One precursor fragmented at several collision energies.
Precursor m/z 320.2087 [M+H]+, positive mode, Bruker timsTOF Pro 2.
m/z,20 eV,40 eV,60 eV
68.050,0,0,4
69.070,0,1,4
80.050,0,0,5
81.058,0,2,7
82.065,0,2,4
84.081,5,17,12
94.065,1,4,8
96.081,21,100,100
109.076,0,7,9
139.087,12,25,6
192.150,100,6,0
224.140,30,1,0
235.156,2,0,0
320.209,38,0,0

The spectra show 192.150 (C11H18N3+) as the strongest signal at low energy, with 96.081 (C6H10N+) taking its place at high energy.
1. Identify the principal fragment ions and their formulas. 224.140 C11H18N3O2+, 192.150 C11H18N3+, 96.081 C6H10N+, 84.081 C5H10N+
2. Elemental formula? C16H25N5O2
3. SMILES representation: COCCc1noc(CN2CCCC2Cn2nc(C)cc2C)n1
